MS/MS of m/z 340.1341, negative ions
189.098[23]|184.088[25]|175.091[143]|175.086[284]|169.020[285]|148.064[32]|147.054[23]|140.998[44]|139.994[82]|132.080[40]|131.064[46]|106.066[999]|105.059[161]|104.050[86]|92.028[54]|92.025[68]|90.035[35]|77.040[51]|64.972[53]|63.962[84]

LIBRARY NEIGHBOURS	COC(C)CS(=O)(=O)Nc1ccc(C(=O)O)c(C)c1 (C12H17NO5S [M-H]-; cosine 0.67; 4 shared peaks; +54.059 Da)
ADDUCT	[M-H]-
FORMULA	C15H23N3O4S
SMILES	CNS(=O)(=O)c1ccc(C(=O)NC(C)CN2CCOCC2)cc1
INSTRUMENT	Bruker timsTOF Pro 2
COLLISION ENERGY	60 eV
CCS	193.1
